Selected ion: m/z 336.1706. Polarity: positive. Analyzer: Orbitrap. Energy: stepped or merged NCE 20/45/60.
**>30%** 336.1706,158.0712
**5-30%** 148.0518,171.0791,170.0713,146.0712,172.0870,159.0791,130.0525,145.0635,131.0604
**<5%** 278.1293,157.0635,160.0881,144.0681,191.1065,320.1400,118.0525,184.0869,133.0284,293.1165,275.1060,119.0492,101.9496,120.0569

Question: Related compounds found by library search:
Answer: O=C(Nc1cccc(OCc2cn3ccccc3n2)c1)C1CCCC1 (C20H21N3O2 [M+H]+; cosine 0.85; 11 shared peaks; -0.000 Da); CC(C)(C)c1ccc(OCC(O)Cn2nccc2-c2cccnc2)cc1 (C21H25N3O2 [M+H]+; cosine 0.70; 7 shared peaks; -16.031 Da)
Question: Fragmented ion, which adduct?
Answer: [M+H]+
Question: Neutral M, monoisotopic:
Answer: 335.1634
Question: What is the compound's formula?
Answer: C20H21N3O2
Question: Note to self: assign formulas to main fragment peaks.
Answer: 172.0870 C10H10N3+; 171.0791 C10H9N3+; 170.0713 C10H8N3+; 159.0791 C9H9N3+; 158.0712 C9H8N3+; 148.0518 C9H8O2+; 146.0712 C8H8N3+; 130.0525 C8H6N2+
Question: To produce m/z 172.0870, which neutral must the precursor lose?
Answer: C10H12O2
Question: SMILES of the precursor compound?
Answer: COc1cccc(C2CCN(c3ncnc4ccccc34)C2)c1OC
